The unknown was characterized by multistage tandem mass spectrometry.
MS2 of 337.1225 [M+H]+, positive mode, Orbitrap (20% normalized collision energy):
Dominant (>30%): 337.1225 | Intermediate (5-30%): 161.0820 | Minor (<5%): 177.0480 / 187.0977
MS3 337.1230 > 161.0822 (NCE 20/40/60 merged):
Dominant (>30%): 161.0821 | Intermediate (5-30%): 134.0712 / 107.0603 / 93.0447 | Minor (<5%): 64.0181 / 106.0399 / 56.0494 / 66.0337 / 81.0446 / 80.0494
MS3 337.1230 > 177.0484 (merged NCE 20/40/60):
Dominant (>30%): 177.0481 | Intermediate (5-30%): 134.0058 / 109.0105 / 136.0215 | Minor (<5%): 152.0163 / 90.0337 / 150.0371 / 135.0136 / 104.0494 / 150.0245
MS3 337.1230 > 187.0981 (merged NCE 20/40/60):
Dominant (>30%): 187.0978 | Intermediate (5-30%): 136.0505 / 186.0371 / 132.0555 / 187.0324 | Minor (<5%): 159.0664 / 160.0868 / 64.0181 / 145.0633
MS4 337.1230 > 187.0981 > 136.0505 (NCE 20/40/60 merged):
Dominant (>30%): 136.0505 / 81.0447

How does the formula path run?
C17H17N6S+ -(C9H8N2S)-> C8H9N4+
C17H17N6S+ -(C8H8N4)-> C9H9N2S+
C17H17N6S+ -(C7H6N2S)-> C10H11N4+
formula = C17H16N6S
smiles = n1ccc2c(N3CCN(c4nsc5ccccc45)CC3)nccn12
name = 3-(4-{pyrazolo[1,5-a]pyrazin-4-yl}piperazin-1-yl)-1,2-benzothiazole
